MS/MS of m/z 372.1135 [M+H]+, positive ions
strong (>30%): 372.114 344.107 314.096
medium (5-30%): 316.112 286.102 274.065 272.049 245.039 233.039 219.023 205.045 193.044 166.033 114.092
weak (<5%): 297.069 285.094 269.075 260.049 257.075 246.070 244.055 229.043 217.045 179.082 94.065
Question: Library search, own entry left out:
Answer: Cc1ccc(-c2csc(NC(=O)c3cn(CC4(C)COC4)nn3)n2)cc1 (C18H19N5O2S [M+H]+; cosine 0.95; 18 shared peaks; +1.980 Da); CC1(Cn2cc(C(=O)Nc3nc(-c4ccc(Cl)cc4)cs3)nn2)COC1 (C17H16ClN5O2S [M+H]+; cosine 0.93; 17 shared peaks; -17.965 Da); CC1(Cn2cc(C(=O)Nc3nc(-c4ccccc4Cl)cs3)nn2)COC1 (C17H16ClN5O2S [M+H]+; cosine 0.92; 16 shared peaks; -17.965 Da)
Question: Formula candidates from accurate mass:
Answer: C17H17N5O3S (+2.7 ppm), C14H16ClF2N7O (-2.9 ppm), C19H18ClN3O3 (+6.9 ppm), C17H14FN5O4 (+8.7 ppm); 114 CHNOPSFCl formulas within 10 ppm
Question: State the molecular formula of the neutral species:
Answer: C17H17N5O3S
Question: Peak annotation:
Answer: 219.023 C10H7N2O2S+; 205.045 C10H9N2OS+; 193.044 C9H9N2OS+
Question: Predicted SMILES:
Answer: CC1(Cn2cc(C(=O)Nc3nc(-c4cccc(O)c4)cs3)nn2)COC1
Question: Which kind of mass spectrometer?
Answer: Bruker timsTOF Pro 2
Question: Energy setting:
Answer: 20 eV
Question: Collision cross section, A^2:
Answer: 196.3
